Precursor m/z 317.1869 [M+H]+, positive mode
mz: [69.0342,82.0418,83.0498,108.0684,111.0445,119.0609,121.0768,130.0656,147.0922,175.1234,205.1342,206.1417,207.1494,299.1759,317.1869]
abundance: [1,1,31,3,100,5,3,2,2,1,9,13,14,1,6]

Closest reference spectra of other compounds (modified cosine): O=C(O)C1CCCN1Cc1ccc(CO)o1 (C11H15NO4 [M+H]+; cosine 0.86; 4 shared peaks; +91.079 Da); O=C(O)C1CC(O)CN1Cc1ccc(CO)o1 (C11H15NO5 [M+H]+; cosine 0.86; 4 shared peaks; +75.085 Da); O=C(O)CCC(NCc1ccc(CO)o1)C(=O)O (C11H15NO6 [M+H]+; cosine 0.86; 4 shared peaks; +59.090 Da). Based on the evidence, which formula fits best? C18H24N2O3. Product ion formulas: 207.1494 C12H19N2O+; 111.0445 C6H7O2+; 83.0498 C5H7O+. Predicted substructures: alcohol; aniline nitrogen; benzene ring; piperidine; furan. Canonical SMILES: OCc1ccc(CNc2ccccc2N2CCC(CO)CC2)o1. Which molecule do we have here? {5-[({2-[4-(hydroxymethyl)piperidin-1-yl]phenyl}amino)methyl]furan-2-yl}methanol. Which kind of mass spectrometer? Bruker timsTOF Pro 2. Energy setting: stepped 20/40/60 eV. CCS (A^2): 170.4.
